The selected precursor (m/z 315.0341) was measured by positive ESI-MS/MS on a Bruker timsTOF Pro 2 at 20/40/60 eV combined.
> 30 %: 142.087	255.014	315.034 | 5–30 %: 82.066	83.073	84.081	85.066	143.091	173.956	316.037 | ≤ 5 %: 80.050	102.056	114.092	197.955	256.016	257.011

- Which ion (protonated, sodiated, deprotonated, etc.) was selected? [M+H]+
- Neutral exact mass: 314.0266
- Which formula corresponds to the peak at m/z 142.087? C7H12NO2+
- Deduce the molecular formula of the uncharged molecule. C12H15BrN2O3
- What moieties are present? ester; methoxy; tertiary amine; pyridine; pyrrolidine; aryl bromide
- Structure, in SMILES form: COC(=O)CN1CCC(Oc2cncc(Br)c2)C1
- Identify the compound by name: methyl 2-{3-[(5-bromopyridin-3-yl)oxy]pyrrolidin-1-yl}acetate
